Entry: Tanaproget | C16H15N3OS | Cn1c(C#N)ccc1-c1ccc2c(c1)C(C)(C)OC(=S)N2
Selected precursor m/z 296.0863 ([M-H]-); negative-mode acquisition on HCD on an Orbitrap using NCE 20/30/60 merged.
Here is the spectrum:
big peaks	296.085, 57.975, 236.119
mid-size peaks	238.044, 220.087, 234.103, 219.080, 223.020, 268.091, 41.998
small peaks	222.067, 218.072, 205.064, 222.013
